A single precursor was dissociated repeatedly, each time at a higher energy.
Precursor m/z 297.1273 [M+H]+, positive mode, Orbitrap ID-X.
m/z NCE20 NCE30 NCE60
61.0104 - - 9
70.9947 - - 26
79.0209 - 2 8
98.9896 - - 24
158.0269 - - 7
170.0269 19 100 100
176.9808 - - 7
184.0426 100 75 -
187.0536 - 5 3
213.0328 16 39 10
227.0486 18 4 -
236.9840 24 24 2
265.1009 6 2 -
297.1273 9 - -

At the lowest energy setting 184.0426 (C8H10NO2S+) is the base peak; at the highest, 170.0269 (C7H8NO2S+) is.
Fragments	227.0486 C9H11N2O3S+; 213.0328 C8H9N2O3S+; 184.0426 C8H10NO2S+; 170.0269 C7H8NO2S+
Formula	C14H20N2O3S
Smiles	COC(=O)c1nc(CCNC(=O)C(C)C2CC2)sc1C
Name	methyl 2-[2-(2-cyclopropylpropanamido)ethyl]-5-methyl-1,3-thiazole-4-carboxylate
